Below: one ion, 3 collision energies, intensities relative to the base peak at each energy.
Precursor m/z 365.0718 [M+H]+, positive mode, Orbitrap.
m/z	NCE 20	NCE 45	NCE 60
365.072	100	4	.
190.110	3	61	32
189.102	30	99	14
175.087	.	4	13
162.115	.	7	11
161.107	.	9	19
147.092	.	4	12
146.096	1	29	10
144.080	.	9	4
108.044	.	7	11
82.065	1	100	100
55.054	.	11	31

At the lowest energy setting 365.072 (C17H18ClN2O3S+) is the base peak; at the highest, 82.065 (C5H8N+) is.
Major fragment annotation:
190.110 C11H14N2O+; 189.102 C11H13N2O+; 175.087 C10H11N2O+; 162.115 C10H14N2+; 161.107 C10H13N2+; 147.092 C9H11N2+; 146.096 C10H12N+; 82.065 C5H8N+
Give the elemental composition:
C17H17ClN2O3S
Enter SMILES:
O=C1CCCCN1c1ccc(NS(=O)(=O)c2ccccc2Cl)cc1
